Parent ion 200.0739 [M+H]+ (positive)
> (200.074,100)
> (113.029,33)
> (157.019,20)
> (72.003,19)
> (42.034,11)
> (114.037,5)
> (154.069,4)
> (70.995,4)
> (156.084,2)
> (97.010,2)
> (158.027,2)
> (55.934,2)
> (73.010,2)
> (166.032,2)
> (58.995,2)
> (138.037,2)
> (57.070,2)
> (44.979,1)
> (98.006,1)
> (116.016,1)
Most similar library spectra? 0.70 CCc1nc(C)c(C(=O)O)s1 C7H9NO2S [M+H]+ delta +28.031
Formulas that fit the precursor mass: C9H13NO2S (-0.4 ppm), C7H7F2N5 (-1.6 ppm), C4H14ClN5S (+3.9 ppm)
Formula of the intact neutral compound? C9H13NO2S
What's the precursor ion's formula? C9H14NO2S+
Fragment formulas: 157.019 C6H7NO2S+, 114.037 C5H8NS+, 113.029 C5H7NS+
Degrees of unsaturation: 4
Assigned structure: Cc1nc(CC(C)C)c(C(=O)O)s1
MS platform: Orbitrap ID-X
Which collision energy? merged NCE 20/45/60
